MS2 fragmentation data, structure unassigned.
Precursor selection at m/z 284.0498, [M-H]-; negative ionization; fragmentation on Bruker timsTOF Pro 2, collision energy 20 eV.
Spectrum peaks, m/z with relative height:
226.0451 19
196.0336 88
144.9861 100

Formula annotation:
C13H13ClFNO3
Name:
2-(4-chloro-3-fluorophenoxy)-N-[(1R,5S,6R)-3-oxabicyclo[3.1.0]hexan-6-yl]acetamide
Connectivity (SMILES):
O=C(COc1ccc(Cl)c(F)c1)NC1C2COCC21
